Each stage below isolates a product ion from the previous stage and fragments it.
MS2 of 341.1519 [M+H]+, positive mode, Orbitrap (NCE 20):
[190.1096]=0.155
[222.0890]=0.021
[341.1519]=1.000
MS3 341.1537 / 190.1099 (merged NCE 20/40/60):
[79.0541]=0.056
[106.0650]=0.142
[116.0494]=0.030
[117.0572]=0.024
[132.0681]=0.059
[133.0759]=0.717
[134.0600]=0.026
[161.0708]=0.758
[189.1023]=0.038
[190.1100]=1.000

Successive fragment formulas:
C16H25N2O4S+, minus C5H11O3S gives C11H14N2O+
Question: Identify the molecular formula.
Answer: C16H24N2O4S
Question: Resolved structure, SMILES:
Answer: CCN1C(=O)CCc2cc(NS(=O)(=O)CCOC(C)C)ccc21
